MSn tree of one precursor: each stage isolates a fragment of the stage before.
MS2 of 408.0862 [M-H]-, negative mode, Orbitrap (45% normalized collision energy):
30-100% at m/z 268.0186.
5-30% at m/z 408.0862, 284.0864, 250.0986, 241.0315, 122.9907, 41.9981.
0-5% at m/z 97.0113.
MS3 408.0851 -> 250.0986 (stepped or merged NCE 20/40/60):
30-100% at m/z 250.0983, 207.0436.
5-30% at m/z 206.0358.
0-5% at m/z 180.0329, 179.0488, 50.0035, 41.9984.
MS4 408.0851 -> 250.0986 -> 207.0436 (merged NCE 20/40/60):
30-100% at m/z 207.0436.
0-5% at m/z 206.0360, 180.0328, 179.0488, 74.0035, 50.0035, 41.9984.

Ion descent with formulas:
C21H18N3O2S2- -(C6H6OS2)-> C15H12N3O- -(C3H7)-> C12H5N3O-
formula	C21H19N3O2S2
smiles	CC(C)N1C(=O)c2cccnc2Sc2cc(NC(=O)Cc3ccsc3)ccc21
